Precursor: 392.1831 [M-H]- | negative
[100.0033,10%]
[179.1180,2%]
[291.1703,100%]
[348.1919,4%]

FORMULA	C19H27N3O6
FRAGMENTS	348.1919 C18H26N3O4-; 291.1703 C16H23N2O3-
CLASS	Carboxylic acids and derivatives / Amino acids, peptides, and analogues
NAME	Daprodustat
SMILES	O=C(O)CNC(=O)C1C(=O)N(C2CCCCC2)C(=O)N(C2CCCCC2)C1=O
INSTRUMENT	Orbitrap ID-X
COLLISION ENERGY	30% (normalized)
